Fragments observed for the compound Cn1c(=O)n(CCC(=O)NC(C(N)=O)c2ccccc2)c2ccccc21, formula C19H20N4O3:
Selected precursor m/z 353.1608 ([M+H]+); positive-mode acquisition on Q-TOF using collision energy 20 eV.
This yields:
S, 30-100%	203.082
M, 5-30%	161.072; 308.140
W, 0-5%	336.134; 353.161
